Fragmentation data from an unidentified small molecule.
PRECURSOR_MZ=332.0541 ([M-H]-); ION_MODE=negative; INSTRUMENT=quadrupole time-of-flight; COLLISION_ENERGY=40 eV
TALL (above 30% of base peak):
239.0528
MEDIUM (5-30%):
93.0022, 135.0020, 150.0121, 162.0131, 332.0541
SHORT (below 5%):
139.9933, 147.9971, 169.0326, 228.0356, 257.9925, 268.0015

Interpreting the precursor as [M-H]- gives M = 332.0541 + 1.0073, i.e. 333.0614 Da.
formula_candidates=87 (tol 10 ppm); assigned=C15H15N3O2S2; error=+2.4 ppm; rdbe=10
Annotated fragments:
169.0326 C8H9O2S-, loss of C7H5N3S
162.0131 C7H4N3S-, loss of C8H10O2S
150.0121 C6H4N3S-, loss of C9H10O2S
147.9971 C6H2N3S-, loss of C9H12O2S
135.0020 C6H3N2S-, loss of C9H11NO2S
93.0022 C2H5O2S-, loss of C13H9N3S
Top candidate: N-{[3-(ethanesulfonyl)phenyl]methyl}thieno[3,2-d]pyrimidin-4-amine, C15H15N3O2S2, SMILES CCS(=O)(=O)c1cccc(CNc2ncnc3ccsc23)c1
